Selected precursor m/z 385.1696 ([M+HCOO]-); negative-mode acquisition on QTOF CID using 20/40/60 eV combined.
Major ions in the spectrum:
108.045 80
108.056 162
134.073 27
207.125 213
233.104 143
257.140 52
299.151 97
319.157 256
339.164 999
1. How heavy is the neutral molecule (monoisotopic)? 340.1711
2. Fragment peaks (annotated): 339.164 C16H21F2N4O2-, 319.157 C16H20FN4O2-, 233.104 C11H13N4O2-, 207.125 C10H15N4O-, 108.056 C5H6N3-
3. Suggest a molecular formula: C16H22F2N4O2
4. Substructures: amide, aniline nitrogen, pyrimidine
5. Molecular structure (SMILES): Cc1nccc(NC2COCCC2NC(=O)CC2CC(F)(F)C2)n1
